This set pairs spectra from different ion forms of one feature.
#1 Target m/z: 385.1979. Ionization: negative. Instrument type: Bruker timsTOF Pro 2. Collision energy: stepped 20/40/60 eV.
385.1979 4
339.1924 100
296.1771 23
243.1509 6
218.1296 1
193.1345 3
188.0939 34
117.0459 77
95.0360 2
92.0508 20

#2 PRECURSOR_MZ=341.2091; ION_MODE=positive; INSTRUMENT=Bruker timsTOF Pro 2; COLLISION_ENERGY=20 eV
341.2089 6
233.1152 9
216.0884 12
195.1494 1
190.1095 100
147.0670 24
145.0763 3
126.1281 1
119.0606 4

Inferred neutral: 340.1997 from 385.1979 as [M+HCOO]-; 340.2018 from 341.2091 as [M+H]+
1. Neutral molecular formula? C18H24N6O
2. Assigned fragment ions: from the [M+H]+ precursor, 233.1152 C10H13N6O+, 216.0884 C10H10N5O+, 190.1095 C9H12N5+, 147.0670 C7H7N4+, 119.0606 C7H7N2+
3. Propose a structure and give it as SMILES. CC(NC(=O)NCCC1=CCCCC1)c1nnnn1-c1ccccc1
